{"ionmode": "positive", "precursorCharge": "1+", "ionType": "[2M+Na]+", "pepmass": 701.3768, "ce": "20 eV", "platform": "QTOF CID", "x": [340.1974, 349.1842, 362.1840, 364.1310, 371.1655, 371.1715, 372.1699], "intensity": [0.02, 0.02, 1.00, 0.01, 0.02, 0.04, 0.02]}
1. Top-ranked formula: C20H25N3O2
2. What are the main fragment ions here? 362.1840 C20H25N3NaO2+
